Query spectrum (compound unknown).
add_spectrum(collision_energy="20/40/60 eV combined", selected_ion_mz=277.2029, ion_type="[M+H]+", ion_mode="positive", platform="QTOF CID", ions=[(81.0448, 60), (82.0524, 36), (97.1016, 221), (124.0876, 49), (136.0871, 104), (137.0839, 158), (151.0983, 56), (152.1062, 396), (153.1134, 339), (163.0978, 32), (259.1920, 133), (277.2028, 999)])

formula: C15H24N4O
rdbe: 6
groups: amide; aniline nitrogen; pyrimidine
name: (1r,4r)-N-{[2-(dimethylamino)pyrimidin-4-yl]methyl}-4-methylcyclohexane-1-carboxamide
smiles: n1c(CNC(=O)C2CCC(C)CC2)ccnc1N(C)C
